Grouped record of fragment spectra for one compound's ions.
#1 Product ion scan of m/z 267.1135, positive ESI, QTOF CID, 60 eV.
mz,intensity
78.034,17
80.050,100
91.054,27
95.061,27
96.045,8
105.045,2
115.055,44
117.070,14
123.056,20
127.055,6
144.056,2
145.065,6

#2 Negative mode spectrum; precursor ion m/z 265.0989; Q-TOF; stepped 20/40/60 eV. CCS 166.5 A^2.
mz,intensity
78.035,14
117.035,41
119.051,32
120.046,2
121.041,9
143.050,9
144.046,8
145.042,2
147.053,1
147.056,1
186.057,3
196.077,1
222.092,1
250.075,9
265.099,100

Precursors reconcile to 266.1062 from 267.1135 as [M+H]+, 266.1062 from 265.0989 as [M-H]-.
{"formula": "C16H14N2O2", "fragments": "from the [M+H]+ precursor, 123.056 C6H7N2O+, 115.055 C9H7+, 95.061 C5H7N2+, 91.054 C7H7+, 80.050 C5H6N+", "smiles": "C(C)(NC(=O)c1ccncc1)c1cc2ccccc2o1", "name": "N-[1-(1-benzofuran-2-yl)ethyl]pyridine-4-carboxamide"}
